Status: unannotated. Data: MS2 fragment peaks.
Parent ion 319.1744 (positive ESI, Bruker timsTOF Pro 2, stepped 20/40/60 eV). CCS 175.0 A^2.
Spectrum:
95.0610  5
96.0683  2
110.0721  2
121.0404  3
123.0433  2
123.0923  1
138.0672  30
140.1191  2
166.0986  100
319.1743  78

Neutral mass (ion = [M+H]+): 319.1744 - 1.0073 = 318.1671 Da.
Taking C14H21F3N4O from the 27 candidates at 10 ppm (+1.2 ppm error, RDBE 5).
Given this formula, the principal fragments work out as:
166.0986 C8H12N3O+, loss of C6H10F3N
138.0672 C6H8N3O+, loss of C8H14F3N
Substructure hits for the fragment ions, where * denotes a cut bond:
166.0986 *C(=O)Nc1c(C)nn(CC)c1C
138.0672 *C(=O)Nc1c(C)nn(*)c1C
With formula C14H21F3N4O, the structure that explains the spectrum is CCn1nc(C)c(NC(=O)NC(C)(C2CC2)C(F)(F)F)c1C.
